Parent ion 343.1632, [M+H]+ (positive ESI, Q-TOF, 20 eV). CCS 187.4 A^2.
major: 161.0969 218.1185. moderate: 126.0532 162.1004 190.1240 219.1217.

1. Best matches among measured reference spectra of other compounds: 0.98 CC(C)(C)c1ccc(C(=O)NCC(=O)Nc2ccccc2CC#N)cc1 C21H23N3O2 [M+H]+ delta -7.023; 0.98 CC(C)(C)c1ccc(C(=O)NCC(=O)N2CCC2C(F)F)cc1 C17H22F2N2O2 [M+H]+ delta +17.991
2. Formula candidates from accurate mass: C17H21F3N2O2 (+1.2 ppm), C19H28ClFS (-7.3 ppm), C16H27N2O2PS (+8.3 ppm); 56 CHNOPSFCl formulas within 10 ppm
3. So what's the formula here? C17H21F3N2O2
4. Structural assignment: CC(C)(C)c1ccc(C(=O)NCC(=O)N2CC(C(F)(F)F)C2)cc1
